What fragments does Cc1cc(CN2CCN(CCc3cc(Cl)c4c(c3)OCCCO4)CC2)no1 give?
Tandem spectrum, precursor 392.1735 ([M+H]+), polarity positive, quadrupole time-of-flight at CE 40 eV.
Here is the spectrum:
intense (> 30 %): 98.0849 / 194.1296 / 211.0529 / 309.1375
moderate (5–30 %): 97.0769 / 111.0925 / 153.0107 / 169.0062 / 176.0840 / 183.0217 / 266.0953 / 294.1137 / 392.1747
CCS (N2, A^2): 187.8
